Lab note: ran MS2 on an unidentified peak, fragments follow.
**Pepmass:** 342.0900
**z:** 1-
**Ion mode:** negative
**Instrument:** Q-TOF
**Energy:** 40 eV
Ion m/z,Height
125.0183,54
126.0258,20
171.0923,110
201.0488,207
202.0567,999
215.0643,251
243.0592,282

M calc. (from [M-H]-): 342.0900 + 1.0073 = 343.0973 Da
Of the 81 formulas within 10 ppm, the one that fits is C15H16F3N3OS (+1.9 ppm, RDBE 8).
Product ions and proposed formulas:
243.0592 C13H11N2OS-, loss of C2H4F3N
215.0643 C12H11N2S-, loss of C3H4F3NO
202.0567 C11H10N2S-, loss of C4H5F3NO
201.0488 C11H9N2S-, loss of C4H6F3NO
171.0923 C11H11N2-, loss of C4H4F3NOS
125.0183 C5H5N2S-, loss of C10H10F3NO
Rough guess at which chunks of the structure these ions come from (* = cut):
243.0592 *C(=O)CSc1nc(Cc2ccccc2)c(C)[nH]1
215.0643 *CSc1nc(Cc2ccccc2)c(C)[nH]1
202.0567 *Sc1nc(Cc2ccccc2)c(C)[nH]1
201.0488 *Sc1nc(Cc2ccccc2)c(C)[nH]1
Identified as 2-[(4-benzyl-5-methyl-1H-imidazol-2-yl)sulfanyl]-N-(2,2,2-trifluoroethyl)acetamide (C15H16F3N3OS); SMILES: FC(F)(F)CNC(=O)CSc1nc(Cc2ccccc2)c(C)[nH]1
